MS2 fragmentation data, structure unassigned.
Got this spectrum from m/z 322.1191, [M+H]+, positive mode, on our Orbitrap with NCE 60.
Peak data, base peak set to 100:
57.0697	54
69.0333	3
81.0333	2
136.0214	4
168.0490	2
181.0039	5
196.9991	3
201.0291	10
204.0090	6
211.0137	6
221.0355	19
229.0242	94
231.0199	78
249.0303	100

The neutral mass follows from [M+H]+ as 322.1191 - 1.0073 = 321.1118 Da.
Filtering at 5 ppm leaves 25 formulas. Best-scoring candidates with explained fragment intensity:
C11H20F4NO3P +0.4 ppm, 95%
C11H15N9OS -0.6 ppm, 71%
C11H21ClN5O2P -1.0 ppm, 70%
C13H18F3N3OS -1.4 ppm, 98%
C15H16FN3O4 -2.1 ppm, 51%
Alternative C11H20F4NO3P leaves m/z 136.0214 unexplained; C13H18F3N3OS annotates it as C7H6NS+.
Fragment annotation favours C13H18F3N3OS, with a -1.4 ppm error and RDBE of 5.
Fragment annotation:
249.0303 C9H8F3N2OS+, loss of C4H11N
231.0199 C9H6F3N2S+, loss of C4H13NO
229.0242 C9H7F2N2OS+, loss of C4H12FN
221.0355 C8H8F3N2S+, loss of C5H11NO
211.0137 C9H5F2N2S+, loss of C4H14FNO
201.0291 C8H7F2N2S+, loss of C5H12FNO
57.0697 C4H9+, loss of C9H10F3N3OS; butyl cation
Fragment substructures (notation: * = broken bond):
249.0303 *C(=O)C1CCN(c2nc(C(F)(F)F)cs2)C1
221.0355 *C1CCN(c2nc(C(F)(F)F)cs2)C1
57.0697 *C(C)(C)C
The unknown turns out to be N-tert-butyl-1-[4-(trifluoromethyl)-1,3-thiazol-2-yl]pyrrolidine-3-carboxamide; its formula is C13H18F3N3OS and its SMILES is CC(C)(C)NC(=O)C1CCN(c2nc(C(F)(F)F)cs2)C1.
